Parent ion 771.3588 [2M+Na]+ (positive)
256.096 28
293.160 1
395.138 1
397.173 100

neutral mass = 374.1842
formula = C20H26N2O5
fragments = 397.173 C20H26N2NaO5+, 256.096 C15H14NO3+
smiles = Cc1ccc(N2CCC(C(=O)N(CC(=O)O)C3CCOCC3)C2=O)cc1C
instrument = Bruker timsTOF Pro 2
collision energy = 40 eV
ccs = 266.7
